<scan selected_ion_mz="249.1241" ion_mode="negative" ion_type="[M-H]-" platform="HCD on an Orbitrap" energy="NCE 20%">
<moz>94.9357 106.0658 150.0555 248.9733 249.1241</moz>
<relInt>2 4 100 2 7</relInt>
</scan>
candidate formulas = C11H20F2N2S (-0.6 ppm), C13H18N2O3 (-1.5 ppm), C7H19N6O2P (+2.7 ppm); 4 CHNOPSFCl formulas within 5 ppm
formula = C13H18N2O3
rdbe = 6
name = 3-[(tert-butylcarbamoyl)amino]-4-methylbenzoic acid
smiles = Cc1ccc(C(=O)O)cc1NC(=O)NC(C)(C)C
